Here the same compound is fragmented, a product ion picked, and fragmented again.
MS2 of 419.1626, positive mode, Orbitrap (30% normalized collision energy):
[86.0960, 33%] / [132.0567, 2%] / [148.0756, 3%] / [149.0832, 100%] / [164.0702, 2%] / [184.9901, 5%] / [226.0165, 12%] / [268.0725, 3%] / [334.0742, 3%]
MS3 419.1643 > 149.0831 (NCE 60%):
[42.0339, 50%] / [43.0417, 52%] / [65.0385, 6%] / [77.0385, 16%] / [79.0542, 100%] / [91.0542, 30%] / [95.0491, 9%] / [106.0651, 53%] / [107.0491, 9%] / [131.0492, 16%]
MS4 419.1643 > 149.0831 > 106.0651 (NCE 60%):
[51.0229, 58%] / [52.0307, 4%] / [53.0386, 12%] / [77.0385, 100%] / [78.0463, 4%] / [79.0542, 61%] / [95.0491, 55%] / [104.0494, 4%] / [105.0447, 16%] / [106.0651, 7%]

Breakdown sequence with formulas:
C21H27N2O5S+ -(C12H16NO4S)-> C9H11NO+ -(C2H3O)-> C7H8N+
1. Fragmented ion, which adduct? [M+H]+
2. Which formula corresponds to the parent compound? C21H26N2O5S
3. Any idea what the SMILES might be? C1CCCN(C(CNS(=O)(=O)c2ccc3c(c2)OCO3)c2ccccc2OC)C1
